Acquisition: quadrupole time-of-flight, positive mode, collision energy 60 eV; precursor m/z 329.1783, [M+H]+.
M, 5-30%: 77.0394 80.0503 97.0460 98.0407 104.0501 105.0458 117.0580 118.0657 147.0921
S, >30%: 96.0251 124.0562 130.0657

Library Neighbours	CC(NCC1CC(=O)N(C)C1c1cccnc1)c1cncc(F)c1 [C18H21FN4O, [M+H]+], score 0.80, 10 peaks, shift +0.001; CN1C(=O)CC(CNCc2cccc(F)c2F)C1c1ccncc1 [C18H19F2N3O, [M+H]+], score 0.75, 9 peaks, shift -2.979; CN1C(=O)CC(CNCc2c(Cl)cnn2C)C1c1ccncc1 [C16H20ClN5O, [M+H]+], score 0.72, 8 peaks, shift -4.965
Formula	C18H21FN4O
Fragments	147.0921 C9H11N2+; 130.0657 C9H8N+; 124.0562 C7H7FN+; 118.0657 C8H8N+; 98.0407 C5H5FN+; 96.0251 C5H3FN+
Groups	lactam; secondary amine; pyridine; aryl fluoride
Smiles	CC(NCC1CC(=O)N(C)C1c1ccncc1)c1cncc(F)c1
